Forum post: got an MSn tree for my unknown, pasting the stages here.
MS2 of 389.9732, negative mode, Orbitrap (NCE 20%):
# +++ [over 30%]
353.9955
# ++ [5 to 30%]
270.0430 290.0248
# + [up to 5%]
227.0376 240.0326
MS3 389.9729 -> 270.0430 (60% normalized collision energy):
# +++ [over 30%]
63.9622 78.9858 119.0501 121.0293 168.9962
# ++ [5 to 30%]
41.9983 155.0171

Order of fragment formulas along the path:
C12H15Cl3NO5S- -(CH3Cl3)-> C11H12NO5S-
Question: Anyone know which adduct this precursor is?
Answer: [M+Cl]-
Question: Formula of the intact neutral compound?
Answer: C12H15Cl2NO5S
Question: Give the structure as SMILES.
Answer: CS(=O)(=O)c1ccc(C(O)C(CO)NC(=O)C(Cl)Cl)cc1
Question: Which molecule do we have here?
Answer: thiamphenicol
